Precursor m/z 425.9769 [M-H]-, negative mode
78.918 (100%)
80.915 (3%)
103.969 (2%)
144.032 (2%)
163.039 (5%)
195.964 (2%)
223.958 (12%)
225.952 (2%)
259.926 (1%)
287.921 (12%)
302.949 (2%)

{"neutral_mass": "426.9838", "formula": "C15H14BrN3O5S", "diagnostic_ions": "78.918 = bromide", "name": "5-bromo-2-methoxy-4-methyl-N-[5-(2-methylfuran-3-yl)-1,3,4-oxadiazol-2-yl]benzene-1-sulfonamide", "smiles": "COc1cc(C)c(Br)cc1S(=O)(=O)Nc1nnc(-c2ccoc2C)o1", "instrument": "Bruker timsTOF Pro 2", "collision_energy": "60 eV", "ccs": "185.2"}
